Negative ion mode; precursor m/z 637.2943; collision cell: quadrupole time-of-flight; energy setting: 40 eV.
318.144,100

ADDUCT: [2M-H]-
FORMULA: C14H20F3N3O2
